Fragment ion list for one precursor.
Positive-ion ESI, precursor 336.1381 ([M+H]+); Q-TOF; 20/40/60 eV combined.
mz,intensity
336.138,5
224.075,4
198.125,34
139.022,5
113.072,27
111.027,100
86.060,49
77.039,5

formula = C16H21N3O3S
groups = amide, morpholine, thiophene
smiles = CC(C)c1nnc(C2COCCN2C(=O)C(C)c2cccs2)o1
